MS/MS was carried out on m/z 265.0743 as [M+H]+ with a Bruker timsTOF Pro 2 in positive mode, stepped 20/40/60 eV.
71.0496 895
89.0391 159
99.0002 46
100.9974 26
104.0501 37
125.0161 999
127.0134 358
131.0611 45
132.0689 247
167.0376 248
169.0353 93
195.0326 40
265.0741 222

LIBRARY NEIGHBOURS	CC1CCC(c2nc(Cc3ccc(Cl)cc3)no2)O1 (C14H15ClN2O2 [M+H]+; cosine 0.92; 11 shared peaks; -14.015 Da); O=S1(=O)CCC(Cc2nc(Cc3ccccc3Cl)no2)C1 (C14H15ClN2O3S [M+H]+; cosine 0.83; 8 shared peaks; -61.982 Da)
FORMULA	C13H13ClN2O2
SMILES	c1ccc(Cl)c(Cc2noc(C3CCCO3)n2)c1
